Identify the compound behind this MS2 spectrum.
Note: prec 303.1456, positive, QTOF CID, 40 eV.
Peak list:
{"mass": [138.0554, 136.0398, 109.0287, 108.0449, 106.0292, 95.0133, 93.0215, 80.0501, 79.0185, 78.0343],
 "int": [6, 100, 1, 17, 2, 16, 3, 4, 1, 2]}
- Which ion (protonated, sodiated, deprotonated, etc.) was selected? [M+H]+
- Top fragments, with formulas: 138.0554 C7H8NO2+; 136.0398 C7H6NO2+; 108.0449 C6H6NO+; 80.0501 C5H6N+
- Any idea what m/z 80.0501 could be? C5H6N+
- If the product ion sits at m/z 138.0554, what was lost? C8H11N3O
- Anyone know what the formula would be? C15H18N4O3
- Ring/double-bond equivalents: 9
- Which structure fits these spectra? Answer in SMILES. c1(C)noc(C2CCN(C(=O)c3ccc(OC)nc3)CC2)n1
